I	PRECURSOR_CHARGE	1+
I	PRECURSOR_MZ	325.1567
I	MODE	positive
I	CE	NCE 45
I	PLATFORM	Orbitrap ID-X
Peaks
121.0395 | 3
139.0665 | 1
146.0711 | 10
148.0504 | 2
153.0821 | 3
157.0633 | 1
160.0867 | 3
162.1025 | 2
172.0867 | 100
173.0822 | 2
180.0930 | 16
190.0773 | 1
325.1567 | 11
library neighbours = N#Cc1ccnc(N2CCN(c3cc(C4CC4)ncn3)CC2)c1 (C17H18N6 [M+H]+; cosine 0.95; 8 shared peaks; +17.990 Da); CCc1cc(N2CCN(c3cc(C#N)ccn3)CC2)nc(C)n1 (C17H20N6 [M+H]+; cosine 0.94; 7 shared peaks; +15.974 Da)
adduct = [M+H]+
formula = C17H17FN6
precursor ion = C17H18FN6+
groups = nitrile; pyridine; piperazine; pyrimidine; aryl fluoride
name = 6-[4-(6-Cyclopropyl-5-fluoropyrimidin-4-yl)piperazin-1-yl]pyridine-2-carbonitrile
smiles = N#Cc1cccc(N2CCN(c3ncnc(C4CC4)c3F)CC2)n1
